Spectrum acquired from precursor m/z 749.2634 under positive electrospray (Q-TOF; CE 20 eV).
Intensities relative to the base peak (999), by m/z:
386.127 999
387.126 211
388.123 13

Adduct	[2M+Na]+
Neutral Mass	363.1365
Formula	C16H21N5O3S
